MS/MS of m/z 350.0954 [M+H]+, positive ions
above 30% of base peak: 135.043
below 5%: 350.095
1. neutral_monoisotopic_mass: 349.0885
2. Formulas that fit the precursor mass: C10H19Cl2F2N5O2 (-0.8 ppm), C19H15N3O2S (-1.1 ppm), C14H18F3N3S2 (-3.7 ppm), C10H14F2N7O3P (+5.0 ppm); 49 CHNOPSFCl formulas within 5 ppm
3. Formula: C19H15N3O2S
4. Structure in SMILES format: Cc1cc2nnc(SCc3ccc4c(c3)OCO4)n2c2ccccc12
5. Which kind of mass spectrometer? Orbitrap ID-X
6. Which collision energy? NCE 30
